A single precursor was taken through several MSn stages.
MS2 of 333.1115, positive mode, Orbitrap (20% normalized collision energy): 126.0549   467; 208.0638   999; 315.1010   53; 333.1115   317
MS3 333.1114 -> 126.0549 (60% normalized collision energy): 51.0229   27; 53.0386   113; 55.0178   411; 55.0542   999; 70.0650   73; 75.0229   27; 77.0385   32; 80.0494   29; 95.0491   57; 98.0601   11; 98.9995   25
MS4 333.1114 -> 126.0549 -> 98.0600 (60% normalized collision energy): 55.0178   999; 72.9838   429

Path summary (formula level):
C16H18ClN4O2+ -(C10H10ClN3)-> C6H8NO2+ -(CO)-> C5H8NO+
- How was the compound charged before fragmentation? [M+H]+
- Composition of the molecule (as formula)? C16H17ClN4O2
- Resolved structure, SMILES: Cc1cn(-c2ccc(Cl)cc2)nc1NC(=O)C1CCNC(=O)C1
